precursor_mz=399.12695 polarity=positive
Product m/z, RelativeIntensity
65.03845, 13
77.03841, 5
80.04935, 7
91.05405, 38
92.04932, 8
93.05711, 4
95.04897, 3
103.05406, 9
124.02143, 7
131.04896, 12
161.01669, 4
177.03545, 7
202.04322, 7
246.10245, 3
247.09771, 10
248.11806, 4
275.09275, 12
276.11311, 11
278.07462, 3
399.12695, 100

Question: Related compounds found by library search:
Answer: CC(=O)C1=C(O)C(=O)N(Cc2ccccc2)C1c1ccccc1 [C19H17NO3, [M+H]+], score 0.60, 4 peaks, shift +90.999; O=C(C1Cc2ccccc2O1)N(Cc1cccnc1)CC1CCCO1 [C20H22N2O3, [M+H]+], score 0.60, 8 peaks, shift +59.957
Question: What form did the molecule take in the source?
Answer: [M+H]+
Question: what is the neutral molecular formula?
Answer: C23H18N4OS
Question: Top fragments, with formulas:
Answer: 276.11311 C17H14N3O+; 131.04896 C9H7O+; 103.05406 C8H7+; 92.04932 C6H6N+; 91.05405 C7H7+
Question: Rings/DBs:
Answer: 17
Question: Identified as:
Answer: 2-benzyl-5-{[(pyridin-4-yl)methyl]sulfanyl}-2H,3H-imidazo[1,2-c]quinazolin-3-one
Question: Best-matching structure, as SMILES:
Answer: O=C1C(Cc2ccccc2)N=C2c3ccccc3N=C(SCc3ccncc3)N12
Question: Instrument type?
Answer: Orbitrap ID-X, MSn scans merged into one pseudo-MS2
Question: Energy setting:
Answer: merged NCE 20/40/45/60
